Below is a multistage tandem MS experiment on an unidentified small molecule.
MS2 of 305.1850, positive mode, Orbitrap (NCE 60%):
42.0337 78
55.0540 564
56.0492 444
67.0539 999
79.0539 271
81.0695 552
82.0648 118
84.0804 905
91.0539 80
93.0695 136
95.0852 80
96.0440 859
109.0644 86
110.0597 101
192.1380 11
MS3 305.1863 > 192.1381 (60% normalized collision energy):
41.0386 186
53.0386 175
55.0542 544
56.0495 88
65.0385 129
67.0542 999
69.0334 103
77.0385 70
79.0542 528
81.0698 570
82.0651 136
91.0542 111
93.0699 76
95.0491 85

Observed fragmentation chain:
C17H25N2O3+ -(C5H7NO2)-> C12H18NO+
Adduct	[M+H]+
Formula	C17H24N2O3
Smiles	CC(O)(CC(=O)N1CCC(Oc2ccccn2)CC1)C1CC1
